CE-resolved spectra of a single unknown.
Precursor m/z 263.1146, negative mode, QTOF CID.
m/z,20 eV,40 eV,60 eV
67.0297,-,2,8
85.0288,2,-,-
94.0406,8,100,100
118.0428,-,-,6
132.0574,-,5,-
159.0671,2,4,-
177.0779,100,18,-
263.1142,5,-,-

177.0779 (C8H9N4O-) is most intense at low collision energy but is overtaken by 94.0406 (C4H4N3-) at high collision energy.
adduct	[M-H]-
fragments	177.0779 C8H9N4O-; 94.0406 C4H4N3-
formula	C12H16N4O3
smiles	CC(CN(C(=O)c1nccnc1N)C1CC1)C(=O)O
